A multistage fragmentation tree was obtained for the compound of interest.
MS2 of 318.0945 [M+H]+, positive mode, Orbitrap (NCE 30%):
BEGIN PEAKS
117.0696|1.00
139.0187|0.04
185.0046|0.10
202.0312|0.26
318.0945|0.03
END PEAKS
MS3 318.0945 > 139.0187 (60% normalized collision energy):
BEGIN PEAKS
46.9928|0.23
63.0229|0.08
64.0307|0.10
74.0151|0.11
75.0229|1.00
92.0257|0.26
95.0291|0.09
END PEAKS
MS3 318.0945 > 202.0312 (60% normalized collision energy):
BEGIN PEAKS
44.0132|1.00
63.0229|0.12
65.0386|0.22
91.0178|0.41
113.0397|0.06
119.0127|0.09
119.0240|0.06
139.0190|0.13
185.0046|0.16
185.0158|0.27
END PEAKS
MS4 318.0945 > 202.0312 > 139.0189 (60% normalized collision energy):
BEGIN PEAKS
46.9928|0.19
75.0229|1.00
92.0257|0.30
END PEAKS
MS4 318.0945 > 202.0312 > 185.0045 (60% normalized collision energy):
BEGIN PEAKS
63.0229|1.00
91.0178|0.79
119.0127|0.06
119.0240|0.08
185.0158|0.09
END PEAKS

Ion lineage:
C17H14F2NO3+ -(C10H10FNO)-> C7H4FO2+
C17H14F2NO3+ -(C9H8)-> C8H6F2NO3+ -(CH2FNO)-> C7H4FO2+
C17H14F2NO3+ -(C9H8)-> C8H6F2NO3+ -(H3N)-> C8H3F2O3+
{"formula": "C17H13F2NO3", "smiles": "O=C(NC1Cc2ccccc2C1)c1ccc2c(c1)OC(F)(F)O2"}
